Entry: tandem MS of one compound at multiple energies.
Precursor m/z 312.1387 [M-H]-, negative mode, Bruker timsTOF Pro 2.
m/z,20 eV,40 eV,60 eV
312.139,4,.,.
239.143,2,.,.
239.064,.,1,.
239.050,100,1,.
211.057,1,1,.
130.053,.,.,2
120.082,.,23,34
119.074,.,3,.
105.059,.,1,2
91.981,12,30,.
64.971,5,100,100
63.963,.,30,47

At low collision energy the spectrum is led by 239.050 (C10H11N2O3S-); at high energy, 64.971 (HO2S-) takes over.
Give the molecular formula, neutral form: C14H23N3O3S. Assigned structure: CCc1cccc(NC(=O)CNS(=O)(=O)N(CC)CC)c1.
